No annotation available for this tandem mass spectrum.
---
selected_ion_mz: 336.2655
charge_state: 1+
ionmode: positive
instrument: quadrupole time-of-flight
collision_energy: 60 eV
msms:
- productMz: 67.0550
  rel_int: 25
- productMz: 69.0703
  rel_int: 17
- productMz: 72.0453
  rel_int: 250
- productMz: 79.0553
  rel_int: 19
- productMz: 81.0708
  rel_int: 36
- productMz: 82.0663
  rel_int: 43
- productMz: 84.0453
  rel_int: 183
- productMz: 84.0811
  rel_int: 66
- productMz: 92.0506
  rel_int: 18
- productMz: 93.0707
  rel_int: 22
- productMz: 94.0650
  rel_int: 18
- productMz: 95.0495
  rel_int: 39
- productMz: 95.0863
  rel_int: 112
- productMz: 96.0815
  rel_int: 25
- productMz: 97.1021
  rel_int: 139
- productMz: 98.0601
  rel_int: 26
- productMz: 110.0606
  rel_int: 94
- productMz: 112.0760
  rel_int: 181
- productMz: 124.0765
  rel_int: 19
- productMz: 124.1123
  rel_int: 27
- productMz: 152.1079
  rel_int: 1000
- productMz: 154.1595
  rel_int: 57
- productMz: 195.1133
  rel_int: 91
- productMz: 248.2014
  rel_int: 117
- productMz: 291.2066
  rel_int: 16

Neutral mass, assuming [M+H]+: 336.2655 - 1.0073 = 335.2582 Da.
My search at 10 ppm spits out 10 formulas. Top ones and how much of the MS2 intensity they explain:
C19H33N3O2 +2.8 ppm, 68%
C14H34ClN7 +5.4 ppm, 10%
C12H30FN9O +7.4 ppm, 22%
C24H33N -9.2 ppm, 8%
Since C19H33N3O2 explains more fragment intensity than any rival, it was chosen (+2.8 ppm, RDBE 5).
Key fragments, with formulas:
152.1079 C9H14NO+, loss of C10H20N2O
112.0760 C6H10NO+, loss of C13H24N2O
97.1021 C7H13+, loss of C12H21N3O2
84.0453 C4H6NO+, loss of C15H28N2O
72.0453 C3H6NO+, loss of C16H28N2O
The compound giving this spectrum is N4-(cyclohexylmethyl)-N1,N1-dimethyl-N4-(prop-2-en-1-yl)piperidine-1,4-dicarboxamide, C19H33N3O2, SMILES C=CCN(CC1CCCCC1)C(=O)C1CCN(C(=O)N(C)C)CC1.
